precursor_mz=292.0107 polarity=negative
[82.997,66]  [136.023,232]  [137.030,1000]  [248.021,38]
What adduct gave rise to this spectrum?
[M-H]-
What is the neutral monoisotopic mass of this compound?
293.0180
Assigned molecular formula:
C13H11NO3S2
Deduce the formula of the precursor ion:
C13H10NO3S2-
Inferred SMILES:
O=C(Nc1sc2c(c1C(=O)O)CCC2)c1ccsc1
Instrument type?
Bruker timsTOF Pro 2
Energy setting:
40 eV
CCS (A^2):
163.0
